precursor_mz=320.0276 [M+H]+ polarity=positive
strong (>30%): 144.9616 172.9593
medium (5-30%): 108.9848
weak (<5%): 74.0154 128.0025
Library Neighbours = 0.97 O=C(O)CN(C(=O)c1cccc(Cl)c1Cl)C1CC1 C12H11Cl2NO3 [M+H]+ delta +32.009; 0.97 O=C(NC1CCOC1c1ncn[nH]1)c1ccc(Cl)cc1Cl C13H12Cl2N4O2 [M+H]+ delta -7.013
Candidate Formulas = C13H15Cl2NO2S (+0.8 ppm), C8H14FNO7S2 (+2.4 ppm), C12H4ClF2N7 (+5.8 ppm); 82 CHNOPSFCl formulas within 10 ppm
Formula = C13H15Cl2NO2S
Fragments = 144.9616 C6H3Cl2+; 108.9848 C6H2Cl+
Smiles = CC1CCN(C(=O)c2ccc(Cl)cc2Cl)CCS1=O
Instrument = Bruker timsTOF Pro 2
Collision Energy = 60 eV
Ccs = 164.4
